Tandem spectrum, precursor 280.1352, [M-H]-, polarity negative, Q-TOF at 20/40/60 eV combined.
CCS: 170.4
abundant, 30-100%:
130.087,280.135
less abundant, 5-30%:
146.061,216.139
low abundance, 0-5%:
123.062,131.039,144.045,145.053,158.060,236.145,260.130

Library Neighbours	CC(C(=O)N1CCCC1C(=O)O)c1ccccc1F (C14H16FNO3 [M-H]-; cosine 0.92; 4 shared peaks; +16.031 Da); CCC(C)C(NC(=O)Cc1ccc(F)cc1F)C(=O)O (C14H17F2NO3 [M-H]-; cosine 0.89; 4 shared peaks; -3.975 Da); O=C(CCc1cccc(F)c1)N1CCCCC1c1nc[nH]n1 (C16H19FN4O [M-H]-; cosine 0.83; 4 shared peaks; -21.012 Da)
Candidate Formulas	C13H22F3NS (-0.1 ppm), C15H20FNO3 (-0.9 ppm), C8H20FN7OS (-3.3 ppm), C15H23NO2S (-8.8 ppm); 17 CHNOPSFCl formulas within 10 ppm
Formula	C15H20FNO3
Precursor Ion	C15H19FNO3-
Fragments	216.139 C14H18NO-; 146.061 C9H8NO-; 130.087 C6H12NO2-; 123.062 C8H8F-
Rdbe	6
Name	(2S,3S)-2-[2-(2-fluorophenyl)propanamido]-3-methylpentanoic acid
Smiles	CCC(C)C(NC(=O)C(C)c1ccccc1F)C(=O)O
